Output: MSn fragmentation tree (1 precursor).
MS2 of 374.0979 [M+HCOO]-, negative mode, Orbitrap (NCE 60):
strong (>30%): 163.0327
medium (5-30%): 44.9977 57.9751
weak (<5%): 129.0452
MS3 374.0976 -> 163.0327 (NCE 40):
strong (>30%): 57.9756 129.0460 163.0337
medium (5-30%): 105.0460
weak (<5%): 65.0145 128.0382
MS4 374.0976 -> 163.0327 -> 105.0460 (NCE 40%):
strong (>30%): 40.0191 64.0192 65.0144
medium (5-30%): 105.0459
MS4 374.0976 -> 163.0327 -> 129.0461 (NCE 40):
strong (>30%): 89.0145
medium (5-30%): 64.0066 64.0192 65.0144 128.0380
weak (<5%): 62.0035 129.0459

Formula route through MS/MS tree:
C18H17FN3O3S- -(C10H10FNO3)-> C8H7N2S- -(C2H2S)-> C6H5N2-
C18H17FN3O3S- -(C10H10FNO3)-> C8H7N2S- -(H2S)-> C8H5N2-
Top-ranked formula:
C17H16FN3OS
Molecular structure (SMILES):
Cc1cc(C)c(C#N)c(SCCC(=O)Nc2ccc(F)cc2)n1
